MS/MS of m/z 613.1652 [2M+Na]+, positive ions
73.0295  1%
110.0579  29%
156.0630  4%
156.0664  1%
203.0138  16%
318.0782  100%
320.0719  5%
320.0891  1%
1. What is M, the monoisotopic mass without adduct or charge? 295.0878
2. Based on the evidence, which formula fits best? C14H17NO4S
3. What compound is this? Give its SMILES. COCCN(CC(=O)O)C(=O)C1CSc2ccccc21
4. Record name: 2-[1-(2,3-dihydro-1-benzothiophen-3-yl)-N-(2-methoxyethyl)formamido]acetic acid
5. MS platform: Bruker timsTOF Pro 2
6. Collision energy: 40 eV
7. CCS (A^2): 224.9
